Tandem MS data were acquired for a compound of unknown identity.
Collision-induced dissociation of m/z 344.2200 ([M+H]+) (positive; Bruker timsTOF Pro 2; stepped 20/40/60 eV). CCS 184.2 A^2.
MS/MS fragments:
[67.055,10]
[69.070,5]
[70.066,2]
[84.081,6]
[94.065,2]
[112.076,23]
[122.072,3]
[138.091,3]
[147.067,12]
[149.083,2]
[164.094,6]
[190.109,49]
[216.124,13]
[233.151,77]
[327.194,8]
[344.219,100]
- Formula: C17H25N7O
- What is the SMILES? n1c(C)nc2c(cnn2C)c1N1CCN(C(=O)C2CCC(N)C2)CC1
